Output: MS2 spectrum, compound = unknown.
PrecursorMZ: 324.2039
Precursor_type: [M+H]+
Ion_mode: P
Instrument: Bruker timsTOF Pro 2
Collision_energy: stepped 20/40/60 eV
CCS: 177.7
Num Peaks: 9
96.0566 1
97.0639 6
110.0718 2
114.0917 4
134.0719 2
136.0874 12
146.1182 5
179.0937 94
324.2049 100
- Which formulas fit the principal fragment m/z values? 179.0937 C8H11N4O+, 136.0874 C7H10N3+, 97.0639 C6H9O+
- What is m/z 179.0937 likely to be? C8H11N4O+
- Formula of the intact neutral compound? C15H25N5O3
- Index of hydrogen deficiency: 6
- Groups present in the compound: methoxy; urea; morpholine
- Output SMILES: COCC1(C)CN(C(=O)NC2CCc3nc(C)nn3C2)CCO1
